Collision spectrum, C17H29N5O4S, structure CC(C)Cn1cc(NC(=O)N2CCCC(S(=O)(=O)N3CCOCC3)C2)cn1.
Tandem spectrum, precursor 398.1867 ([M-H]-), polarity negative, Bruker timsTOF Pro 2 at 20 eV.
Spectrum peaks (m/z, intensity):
strong (>30%): 398.188 [C17H28N5O4S-] 204.071 [C8H14NO3S-] 150.023 [C4H8NO3S-]
medium (5-30%): 311.119 [C13H19N4O3S-] 247.156 [C13H19N4O-] 181.109 [C8H13N4O-]
weak (<5%): 193.109 [C9H13N4O-]
